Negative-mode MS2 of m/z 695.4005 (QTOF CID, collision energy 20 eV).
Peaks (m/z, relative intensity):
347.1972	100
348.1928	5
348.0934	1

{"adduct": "[2M-H]-", "neutral_mass": "348.2049", "formula": "C19H28N2O4", "fragments": "347.1972 C19H27N2O4-"}
